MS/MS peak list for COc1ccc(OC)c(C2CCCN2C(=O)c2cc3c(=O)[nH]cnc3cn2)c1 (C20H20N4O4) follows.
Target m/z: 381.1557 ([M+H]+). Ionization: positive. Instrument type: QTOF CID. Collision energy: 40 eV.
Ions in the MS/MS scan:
146.0353	100
174.0301	91
191.1070	78
121.0654	38
160.0888	37
176.0835	33
137.0603	19
149.0602	15
161.0600	14
159.0808	11
203.0567	9
91.0546	9
164.0460	8
163.0751	7
192.0413	6
144.0575	6
CCS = 184.1
